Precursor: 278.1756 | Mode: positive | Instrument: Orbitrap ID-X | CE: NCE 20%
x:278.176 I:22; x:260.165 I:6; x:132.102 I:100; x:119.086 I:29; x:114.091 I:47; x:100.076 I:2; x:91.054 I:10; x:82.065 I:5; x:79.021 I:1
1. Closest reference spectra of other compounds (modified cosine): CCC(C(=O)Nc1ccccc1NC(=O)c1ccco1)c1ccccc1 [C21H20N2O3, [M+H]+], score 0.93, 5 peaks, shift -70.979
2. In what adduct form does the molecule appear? [M+H]+
3. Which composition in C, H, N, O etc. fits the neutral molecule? C16H23NO3
4. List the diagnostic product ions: 91.054 = benzyl/tropylium
5. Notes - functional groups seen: amide, alcohol, methoxy, benzene ring, pyrrolidine
6. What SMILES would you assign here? CCC(C(=O)N1CC(OC)CC1CO)c1ccccc1
